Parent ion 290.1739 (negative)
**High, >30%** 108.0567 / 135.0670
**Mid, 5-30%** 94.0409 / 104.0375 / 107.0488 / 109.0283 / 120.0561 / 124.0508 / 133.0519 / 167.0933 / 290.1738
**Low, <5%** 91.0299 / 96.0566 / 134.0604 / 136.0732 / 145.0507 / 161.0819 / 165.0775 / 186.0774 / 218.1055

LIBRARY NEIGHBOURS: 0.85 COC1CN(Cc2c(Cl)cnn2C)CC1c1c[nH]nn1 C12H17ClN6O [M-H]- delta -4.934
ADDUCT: [M-H]-
NEUTRAL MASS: 291.1808
FORMULA: C13H21N7O
SMILES: CCn1nnc(C)c1CN1CC(OC)C(c2c[nH]nn2)C1
INSTRUMENT: Bruker timsTOF Pro 2
COLLISION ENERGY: 40 eV
CCS: 170.0
